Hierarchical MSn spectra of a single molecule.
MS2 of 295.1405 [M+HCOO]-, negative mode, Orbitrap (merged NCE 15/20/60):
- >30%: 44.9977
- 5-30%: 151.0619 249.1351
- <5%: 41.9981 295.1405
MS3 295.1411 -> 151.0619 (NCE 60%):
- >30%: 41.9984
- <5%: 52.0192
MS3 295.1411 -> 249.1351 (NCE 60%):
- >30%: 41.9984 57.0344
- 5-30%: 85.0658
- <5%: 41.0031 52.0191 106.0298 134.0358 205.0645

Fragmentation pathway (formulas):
C13H19N4O4- -(C7H12O3)-> C6H7N4O-
C13H19N4O4- -(CH2O2)-> C12H17N4O2-
{"formula": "C12H18N4O2", "smiles": "O=C(NCCC1(O)CCC1)NCc1cccnn1", "name": "3-[2-(1-hydroxycyclobutyl)ethyl]-1-[(pyridazin-3-yl)methyl]urea"}
